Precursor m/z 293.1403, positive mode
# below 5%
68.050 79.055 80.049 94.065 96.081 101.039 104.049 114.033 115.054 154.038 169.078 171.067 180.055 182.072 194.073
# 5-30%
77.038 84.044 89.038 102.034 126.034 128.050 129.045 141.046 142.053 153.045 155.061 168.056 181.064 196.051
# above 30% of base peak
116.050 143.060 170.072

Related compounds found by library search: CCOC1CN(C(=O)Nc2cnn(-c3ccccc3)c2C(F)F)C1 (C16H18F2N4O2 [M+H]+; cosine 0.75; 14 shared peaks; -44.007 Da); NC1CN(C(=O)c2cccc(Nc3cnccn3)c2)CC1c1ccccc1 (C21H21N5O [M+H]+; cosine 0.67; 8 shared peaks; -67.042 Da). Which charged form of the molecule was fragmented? [M+H]+. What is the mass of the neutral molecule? 292.1324. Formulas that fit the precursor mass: C9H18ClFN8 (+1.1 ppm), C17H16N4O (+2.1 ppm), C15H21N2O2P (-3.6 ppm), C16H21ClN2O (-4.2 ppm), C8H19F3N4O4 (-9.6 ppm); 25 CHNOPSFCl formulas within 10 ppm. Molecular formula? C17H16N4O. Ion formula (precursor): C17H17N4O+. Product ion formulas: 170.072 C10H8N3+, 168.056 C10H6N3+, 155.061 C10H7N2+, 153.045 C10H5N2+, 143.060 C9H7N2+. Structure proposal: N#Cc1cnc2ccccc2c1NC1CC(=O)N(C2CC2)C1. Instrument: Bruker timsTOF Pro 2. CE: 60 eV. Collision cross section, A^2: 173.4.
